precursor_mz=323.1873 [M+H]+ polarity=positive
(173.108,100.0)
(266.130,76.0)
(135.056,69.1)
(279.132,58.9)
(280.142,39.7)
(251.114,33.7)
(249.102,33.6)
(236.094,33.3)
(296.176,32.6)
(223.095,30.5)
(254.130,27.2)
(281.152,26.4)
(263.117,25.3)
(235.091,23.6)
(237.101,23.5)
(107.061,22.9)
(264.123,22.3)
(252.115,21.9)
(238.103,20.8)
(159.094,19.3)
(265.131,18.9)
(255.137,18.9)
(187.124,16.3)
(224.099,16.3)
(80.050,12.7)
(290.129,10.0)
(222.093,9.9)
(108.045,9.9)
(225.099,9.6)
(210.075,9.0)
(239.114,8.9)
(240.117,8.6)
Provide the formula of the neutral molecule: C19H22N4O. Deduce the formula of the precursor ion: C19H23N4O+. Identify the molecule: 4-cyclopropyl-1-(4-ethylpyrimidine-5-carbonyl)-5-methyl-1,2,3,4-tetrahydroquinoxaline. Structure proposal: CCc1ncncc1C(=O)N1CCN(C2CC2)c2c(C)cccc21. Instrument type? Bruker timsTOF Pro 2. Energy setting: 40 eV. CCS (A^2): 178.1.
